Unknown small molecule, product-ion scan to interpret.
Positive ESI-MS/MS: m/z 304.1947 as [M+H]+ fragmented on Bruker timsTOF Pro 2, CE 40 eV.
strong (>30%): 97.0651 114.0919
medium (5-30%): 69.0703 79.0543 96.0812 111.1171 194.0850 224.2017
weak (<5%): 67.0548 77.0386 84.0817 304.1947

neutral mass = 303.1868
precursor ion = C15H30NO3S+
fragments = 224.2017 C14H26NO+; 194.0850 C7H16NO3S+; 114.0919 C6H12NO+; 111.1171 C8H15+; 97.0651 C6H9O+; 96.0812 C6H10N+; 79.0543 C6H7+; 69.0703 C5H9+
formula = C15H29NO3S
rdbe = 2
groups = secondary amine
smiles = CC1CCC(NCC2(S(C)(=O)=O)CCOCC2)CC1C
